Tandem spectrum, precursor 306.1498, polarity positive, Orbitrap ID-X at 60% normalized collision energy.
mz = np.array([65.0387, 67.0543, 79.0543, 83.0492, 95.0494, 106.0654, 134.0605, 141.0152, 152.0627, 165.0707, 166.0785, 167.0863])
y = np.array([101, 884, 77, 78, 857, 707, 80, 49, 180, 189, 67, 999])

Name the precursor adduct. [M+H]+. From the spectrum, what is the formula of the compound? C20H19NO2. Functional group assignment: amide; benzene ring; furan. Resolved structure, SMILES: O=C(NCCc1ccoc1)C(c1ccccc1)c1ccccc1.
